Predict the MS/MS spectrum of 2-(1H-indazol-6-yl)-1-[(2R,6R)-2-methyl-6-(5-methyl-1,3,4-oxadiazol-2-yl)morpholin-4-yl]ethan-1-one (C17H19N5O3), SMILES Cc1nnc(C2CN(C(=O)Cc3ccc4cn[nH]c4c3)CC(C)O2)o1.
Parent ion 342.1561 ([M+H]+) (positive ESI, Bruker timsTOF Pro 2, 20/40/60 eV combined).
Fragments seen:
strong (>30%): 131.061 184.109 342.157
medium (5-30%): 77.039 100.076 159.056 216.114
weak (<5%): 72.082 85.040 103.055 104.051 142.098 258.125
